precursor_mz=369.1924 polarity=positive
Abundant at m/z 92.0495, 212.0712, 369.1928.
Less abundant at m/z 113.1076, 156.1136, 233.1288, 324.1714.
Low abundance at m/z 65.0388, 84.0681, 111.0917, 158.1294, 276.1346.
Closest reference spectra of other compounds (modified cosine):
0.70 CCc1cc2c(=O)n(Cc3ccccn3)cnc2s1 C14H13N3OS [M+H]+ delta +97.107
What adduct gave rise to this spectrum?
[M+H]+
Candidate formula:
C20H24N4O3
Q: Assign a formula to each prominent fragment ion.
324.1714 C19H22N3O2+; 276.1346 C14H18N3O3+; 233.1288 C13H17N2O2+; 212.0712 C13H10NO2+; 158.1294 C7H16N3O+; 156.1136 C7H14N3O+; 113.1076 C6H13N2+; 92.0495 C6H6N+
Annotated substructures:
amide; tertiary amine; benzene ring; pyridine; piperazine
Translate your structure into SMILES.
CC(C(N)=O)N1CCN(C(=O)c2ccccc2OCc2cccnc2)CC1
Compound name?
2-(4-{2-[(pyridin-3-yl)methoxy]benzoyl}piperazin-1-yl)propanamide
Which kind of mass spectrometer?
Bruker timsTOF Pro 2
Which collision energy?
stepped 20/40/60 eV
CCS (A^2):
180.8
